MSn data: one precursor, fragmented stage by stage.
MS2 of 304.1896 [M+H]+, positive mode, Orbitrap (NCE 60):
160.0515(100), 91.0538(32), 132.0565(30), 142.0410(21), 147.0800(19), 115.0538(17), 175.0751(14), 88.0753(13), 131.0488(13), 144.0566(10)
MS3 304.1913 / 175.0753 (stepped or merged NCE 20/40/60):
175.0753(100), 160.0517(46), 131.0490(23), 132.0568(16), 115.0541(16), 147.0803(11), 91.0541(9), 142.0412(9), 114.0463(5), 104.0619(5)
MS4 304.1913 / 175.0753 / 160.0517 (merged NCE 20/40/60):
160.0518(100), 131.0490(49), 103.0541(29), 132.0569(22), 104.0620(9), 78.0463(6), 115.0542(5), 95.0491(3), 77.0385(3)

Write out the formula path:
C18H26NO3+, minus C7H15NO gives C11H11O2+, minus CH3 gives C10H8O2+
Formula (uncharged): C18H25NO3
Structural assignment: C1(C)CN(C(=O)C2CC2c2ccc(OC)cc2)CCC(C)O1
